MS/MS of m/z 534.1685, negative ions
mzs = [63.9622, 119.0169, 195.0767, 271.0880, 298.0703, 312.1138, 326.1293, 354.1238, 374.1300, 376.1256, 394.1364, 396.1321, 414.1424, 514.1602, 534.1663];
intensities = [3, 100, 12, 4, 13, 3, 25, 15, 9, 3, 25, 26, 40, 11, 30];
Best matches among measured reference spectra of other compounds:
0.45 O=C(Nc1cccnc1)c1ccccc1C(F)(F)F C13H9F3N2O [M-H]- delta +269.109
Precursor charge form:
[M-H]-
Neutral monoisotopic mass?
535.1764
Formulas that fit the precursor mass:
C23H29F4N3O5S (-1.2 ppm), C18H33NO17 (+1.7 ppm), C15H31ClFN9O7S (+3.4 ppm), C19H40Cl2N5O2PS2 (+3.7 ppm), C17H27F5N7O5P (+4.9 ppm); 227 CHNOPSFCl formulas within 5 ppm
Neutral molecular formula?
C23H29F4N3O5S
Composition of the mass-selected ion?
C23H28F4N3O5S-
What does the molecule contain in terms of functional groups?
amide; sulfone; ketone; secondary amine; benzene ring; trifluoromethyl; aryl fluoride
Annotation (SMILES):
CCC(NC(=O)C(CS(=O)(=O)CC1CC1)NC(c1ccc(F)cc1)C(F)(F)F)C(=O)C(=O)NC1CC1
Instrument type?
Orbitrap ID-X
Collision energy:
15% (normalized)
